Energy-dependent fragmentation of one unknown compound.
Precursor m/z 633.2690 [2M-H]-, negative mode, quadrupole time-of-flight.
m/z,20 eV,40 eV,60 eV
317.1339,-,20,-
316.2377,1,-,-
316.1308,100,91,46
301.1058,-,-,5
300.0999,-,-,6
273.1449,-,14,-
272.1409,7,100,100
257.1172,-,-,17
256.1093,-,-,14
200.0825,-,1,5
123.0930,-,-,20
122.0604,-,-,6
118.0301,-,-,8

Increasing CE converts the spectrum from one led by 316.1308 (C16H18N3O4-) to one led by 272.1409 (C15H18N3O2-).
Q: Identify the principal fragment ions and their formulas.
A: 316.1308 C16H18N3O4-; 272.1409 C15H18N3O2-; 256.1093 C14H14N3O2-; 123.0930 C7H11N2-
Q: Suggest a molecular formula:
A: C16H19N3O4
Q: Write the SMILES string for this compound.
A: C(=O)(O)c1ccc(NC(=O)c2cn(C(C)C)nc2C)cc1OC
